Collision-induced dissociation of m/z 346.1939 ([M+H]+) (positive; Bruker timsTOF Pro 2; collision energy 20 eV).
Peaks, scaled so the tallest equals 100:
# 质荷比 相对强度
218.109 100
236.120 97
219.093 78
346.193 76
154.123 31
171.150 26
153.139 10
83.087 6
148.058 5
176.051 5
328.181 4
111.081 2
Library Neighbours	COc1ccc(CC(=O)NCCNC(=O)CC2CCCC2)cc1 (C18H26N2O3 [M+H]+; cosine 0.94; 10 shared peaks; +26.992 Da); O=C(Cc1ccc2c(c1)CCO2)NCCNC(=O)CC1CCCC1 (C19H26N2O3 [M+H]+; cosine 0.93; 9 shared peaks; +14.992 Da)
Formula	C19H24FN3O2
Rdbe	9
Smiles	O=C(Cc1c[nH]c2cc(F)ccc12)NCCNC(=O)C1CCCCC1
